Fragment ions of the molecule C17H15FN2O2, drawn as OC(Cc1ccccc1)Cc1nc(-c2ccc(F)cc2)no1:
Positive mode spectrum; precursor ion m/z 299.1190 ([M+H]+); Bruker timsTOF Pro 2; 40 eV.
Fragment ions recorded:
major (> 30 %)	103.0549	115.0550	117.0705
moderate (5–30 %)	79.0545 [C6H7+]	91.0546 [C7H7+]	95.0302 [C6H4F+]	121.0651 [C8H9O+]	127.0553	128.0506	135.0359 [C7H4FN2+]	137.0515 [C7H6FN2+]	143.0733	145.0656	163.0308 [C8H4FN2O+]
minor (≤ 5 %)	77.0384 [C6H5+]	149.0497 [C8H6FN2+]
